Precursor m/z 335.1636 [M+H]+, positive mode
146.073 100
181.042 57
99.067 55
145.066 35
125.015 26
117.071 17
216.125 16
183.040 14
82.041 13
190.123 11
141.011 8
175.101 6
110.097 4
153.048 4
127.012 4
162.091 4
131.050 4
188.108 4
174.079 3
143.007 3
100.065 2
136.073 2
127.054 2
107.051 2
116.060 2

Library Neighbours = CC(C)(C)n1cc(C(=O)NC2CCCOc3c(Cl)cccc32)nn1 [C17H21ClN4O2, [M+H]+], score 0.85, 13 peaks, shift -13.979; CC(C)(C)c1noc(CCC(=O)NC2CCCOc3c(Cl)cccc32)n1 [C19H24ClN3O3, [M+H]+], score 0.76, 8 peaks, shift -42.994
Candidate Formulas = C17H23ClN4O (+0.9 ppm), C20H19FN4 (-9.1 ppm), C16H28FO2PS (+9.4 ppm); 48 CHNOPSFCl formulas within 10 ppm
Formula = C17H23ClN4O
Rdbe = 8
Smiles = CC(C)(C)n1cc(CNC2CCCOc3c(Cl)cccc32)nn1
Instrument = Bruker timsTOF Pro 2
Collision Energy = 40 eV
Ccs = 181.3
